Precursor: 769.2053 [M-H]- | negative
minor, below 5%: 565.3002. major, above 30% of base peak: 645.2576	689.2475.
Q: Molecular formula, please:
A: C31H46O18S2
Q: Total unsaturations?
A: 9
Q: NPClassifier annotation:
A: Terpenoids > Diterpenoids > Norkaurane diterpenoids
Q: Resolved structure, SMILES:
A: C=C1C2CCC3C4(C)CC(OC5OC(CO)C(OS(=O)(=O)O)C(OS(=O)(=O)O)C5OC(=O)CC(C)C)CC(C(=O)O)(C(=O)O)C4CCC3(C2)C1O
Q: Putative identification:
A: Carboxyatractyloside
Q: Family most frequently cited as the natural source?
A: Asteraceae
Q: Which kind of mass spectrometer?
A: Orbitrap ID-X
Q: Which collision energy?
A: NCE 20%
